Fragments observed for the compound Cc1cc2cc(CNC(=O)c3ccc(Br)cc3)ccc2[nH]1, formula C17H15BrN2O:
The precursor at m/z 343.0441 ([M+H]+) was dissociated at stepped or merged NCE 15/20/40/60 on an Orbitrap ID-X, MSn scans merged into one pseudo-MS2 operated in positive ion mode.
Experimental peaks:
30-100% at m/z 144.0806.
5-30% at m/z 143.0730, 77.0385, 115.0542, 142.0651, 95.0491, 103.0542, 91.0542.
0-5% at m/z 89.0385, 117.0573, 141.0572, 105.0447, 128.0495, 102.0464, 63.0228, 51.0229.
